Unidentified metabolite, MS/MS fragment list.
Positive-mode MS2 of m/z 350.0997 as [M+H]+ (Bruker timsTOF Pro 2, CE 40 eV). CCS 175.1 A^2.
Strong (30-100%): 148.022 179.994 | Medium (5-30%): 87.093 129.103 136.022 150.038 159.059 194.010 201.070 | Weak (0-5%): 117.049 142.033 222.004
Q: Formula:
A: C16H19N3O2S2
Q: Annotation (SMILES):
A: CC(=O)N1CCN(C(=O)CSCc2nc3ccccc3s2)CC1
